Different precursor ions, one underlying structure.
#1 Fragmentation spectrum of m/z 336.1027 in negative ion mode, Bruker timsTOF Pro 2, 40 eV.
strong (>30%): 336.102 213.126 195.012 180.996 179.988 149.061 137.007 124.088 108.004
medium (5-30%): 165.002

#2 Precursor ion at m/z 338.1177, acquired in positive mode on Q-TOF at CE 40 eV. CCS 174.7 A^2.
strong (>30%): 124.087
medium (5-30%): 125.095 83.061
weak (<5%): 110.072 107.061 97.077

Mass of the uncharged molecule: 337.1100 from 336.1027 as [M-H]-, 337.1104 from 338.1177 as [M+H]+.
Anyone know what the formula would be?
C15H19N3O4S
MS2 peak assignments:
from the [M+H]+ precursor, 124.087 C6H10N3+
What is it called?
methyl 2-methyl-3-[(1,3,4-trimethyl-1H-pyrazol-5-yl)sulfamoyl]benzoate
Structure, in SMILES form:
COC(=O)c1cccc(S(=O)(=O)Nc2c(C)c(C)nn2C)c1C
